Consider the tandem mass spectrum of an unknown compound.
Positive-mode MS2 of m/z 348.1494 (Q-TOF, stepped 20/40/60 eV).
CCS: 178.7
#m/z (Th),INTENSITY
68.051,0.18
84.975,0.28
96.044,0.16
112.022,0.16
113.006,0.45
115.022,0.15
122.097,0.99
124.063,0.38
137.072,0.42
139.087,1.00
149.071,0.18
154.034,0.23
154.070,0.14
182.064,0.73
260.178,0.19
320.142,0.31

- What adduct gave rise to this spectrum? [M+H]+
- Which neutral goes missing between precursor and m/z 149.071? C8H13N3OS
- Chemical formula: C16H21N5O2S
- Anyone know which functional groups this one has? amide, aniline nitrogen, pyridine, pyrrolidine
- Structure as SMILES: CCc1nnsc1C(=O)N1CCC(Oc2cccnc2N(C)C)C1
